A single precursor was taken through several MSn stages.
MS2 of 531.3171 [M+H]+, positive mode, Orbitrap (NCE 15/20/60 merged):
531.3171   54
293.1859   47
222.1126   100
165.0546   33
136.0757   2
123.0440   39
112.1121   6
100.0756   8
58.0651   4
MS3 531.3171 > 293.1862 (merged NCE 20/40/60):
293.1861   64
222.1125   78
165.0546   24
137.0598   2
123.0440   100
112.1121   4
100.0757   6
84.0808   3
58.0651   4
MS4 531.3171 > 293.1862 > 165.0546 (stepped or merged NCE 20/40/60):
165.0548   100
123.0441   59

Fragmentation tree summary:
C28H43N4O6+ -(C12H18N2O3)-> C16H25N2O3+ -(C7H16N2)-> C9H9O3+
{"formula": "C28H42N4O6", "class": "Benzenoids / Phenols", "smiles": "O=C(CCc1ccc(O)c(O)c1)NCCCNCCCCNCCCNC(=O)CCc1ccc(O)c(O)c1", "name": "Kukoamine A"}
